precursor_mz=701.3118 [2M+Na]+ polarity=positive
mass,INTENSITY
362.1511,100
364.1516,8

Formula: C16H25N3O3S
Instrument: Bruker timsTOF Pro 2
Collision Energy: stepped 20/40/60 eV
Ccs: 274.1
